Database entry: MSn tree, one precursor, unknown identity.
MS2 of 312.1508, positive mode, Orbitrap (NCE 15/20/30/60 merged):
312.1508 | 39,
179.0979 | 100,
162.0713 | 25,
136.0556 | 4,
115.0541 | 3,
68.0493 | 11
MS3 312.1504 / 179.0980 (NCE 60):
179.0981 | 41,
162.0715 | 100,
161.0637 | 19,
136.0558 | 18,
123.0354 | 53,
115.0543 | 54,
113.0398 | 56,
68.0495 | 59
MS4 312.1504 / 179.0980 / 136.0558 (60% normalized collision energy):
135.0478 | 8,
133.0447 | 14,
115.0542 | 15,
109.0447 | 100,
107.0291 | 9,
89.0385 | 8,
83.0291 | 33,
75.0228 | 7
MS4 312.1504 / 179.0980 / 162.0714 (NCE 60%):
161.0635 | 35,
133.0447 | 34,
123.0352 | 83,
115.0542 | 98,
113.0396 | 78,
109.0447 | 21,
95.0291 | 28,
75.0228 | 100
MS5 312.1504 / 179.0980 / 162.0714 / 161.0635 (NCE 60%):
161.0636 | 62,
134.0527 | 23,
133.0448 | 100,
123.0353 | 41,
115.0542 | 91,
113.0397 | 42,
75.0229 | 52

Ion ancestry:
C18H19FN3O+, minus C8H7NO gives C10H12FN2+, minus C2H5N gives C8H7FN+
C18H19FN3O+, minus C8H7NO gives C10H12FN2+, minus H3N gives C10H9FN+, minus H gives C10H8FN+
ADDUCT	[M+H]+
FORMULA	C18H18FN3O
SMILES	Cc1cccc(NC(=O)N(C2=NCCC2)c2cccc(F)c2)c1
